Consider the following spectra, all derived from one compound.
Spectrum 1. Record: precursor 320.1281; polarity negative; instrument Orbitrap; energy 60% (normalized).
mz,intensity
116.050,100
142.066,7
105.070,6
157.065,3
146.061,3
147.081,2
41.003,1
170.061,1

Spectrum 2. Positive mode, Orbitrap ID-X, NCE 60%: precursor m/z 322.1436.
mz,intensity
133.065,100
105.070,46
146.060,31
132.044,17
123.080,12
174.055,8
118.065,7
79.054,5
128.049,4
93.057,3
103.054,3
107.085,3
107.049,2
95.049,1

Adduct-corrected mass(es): 321.1354 from 320.1281 as [M-H]-, 321.1363 from 322.1436 as [M+H]+.
Question: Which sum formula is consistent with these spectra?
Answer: C20H19NO3
Question: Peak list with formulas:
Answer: from the [M+H]+ precursor, 174.055 C10H8NO2+; 146.060 C9H8NO+; 133.065 C9H9O+; 118.065 C8H8N+; 105.070 C8H9+
Question: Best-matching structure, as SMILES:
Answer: Cc1ccc(C(=O)CC(C(=O)O)c2c[nH]c3ccccc23)c(C)c1
Question: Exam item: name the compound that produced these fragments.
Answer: Auxinole
